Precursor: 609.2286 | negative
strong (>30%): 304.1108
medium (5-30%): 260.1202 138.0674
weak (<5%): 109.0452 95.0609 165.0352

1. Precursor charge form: [2M-H]-
2. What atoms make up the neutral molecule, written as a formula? C15H16FN3O3
3. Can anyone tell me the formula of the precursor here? C30H31F2N6O6-
4. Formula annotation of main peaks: 304.1108 C15H15FN3O3-, 260.1202 C14H15FN3O-, 138.0674 C6H8N3O-, 109.0452 C7H6F-
5. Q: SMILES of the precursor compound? CCn1cc(C(=O)NC(Cc2ccc(F)cc2)C(=O)O)cn1
6. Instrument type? Bruker timsTOF Pro 2
7. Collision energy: 20/40/60 eV combined
8. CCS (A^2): 233.6
